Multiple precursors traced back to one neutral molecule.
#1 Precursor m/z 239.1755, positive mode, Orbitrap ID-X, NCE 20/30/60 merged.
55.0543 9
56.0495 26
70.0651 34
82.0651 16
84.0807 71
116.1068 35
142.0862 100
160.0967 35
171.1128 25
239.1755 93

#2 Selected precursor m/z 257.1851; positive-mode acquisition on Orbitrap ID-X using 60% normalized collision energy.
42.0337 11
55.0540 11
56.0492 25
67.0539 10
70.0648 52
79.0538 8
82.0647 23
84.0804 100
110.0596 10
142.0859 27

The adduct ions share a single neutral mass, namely 256.1788 from 239.1755 as [M+H-H2O]+; 256.1778 from 257.1851 as [M+H]+.
{"formula": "C13H24N2O3", "fragments": "from the [M+H]+ precursor, 142.0859 C7H12NO2+, 84.0804 C5H10N+, 82.0647 C5H8N+, 70.0648 C4H8N+, 56.0492 C3H6N+", "name": "N-[2-(1-hydroxycyclobutyl)ethyl]-3-methoxypiperidine-1-carboxamide", "smiles": "COC1CCCN(C(=O)NCCC2(O)CCC2)C1"}
